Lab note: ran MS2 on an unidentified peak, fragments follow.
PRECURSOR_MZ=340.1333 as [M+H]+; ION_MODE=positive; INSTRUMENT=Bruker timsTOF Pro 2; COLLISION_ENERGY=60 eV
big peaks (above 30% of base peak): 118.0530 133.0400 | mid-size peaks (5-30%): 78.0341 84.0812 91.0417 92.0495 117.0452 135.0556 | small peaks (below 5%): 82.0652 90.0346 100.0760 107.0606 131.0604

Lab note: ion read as [M+H]+, so M = 340.1333 - 1.0073 = 339.1260 Da.
Elemental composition C15H21N3O4S (+2.2 ppm, RDBE 7), picked from 60 formulas within 10 ppm.
The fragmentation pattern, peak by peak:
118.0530 C7H6N2+, loss of C8H16NO4S
117.0452 C7H5N2+, loss of C8H17NO4S
92.0495 C6H6N+, loss of C9H16N2O4S
84.0812 C5H10N+, loss of C10H12N2O4S
Note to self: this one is COCC1CN(S(=O)(=O)c2c[nH]c3ncccc23)CC(C)(C)O1, C15H21N3O4S.
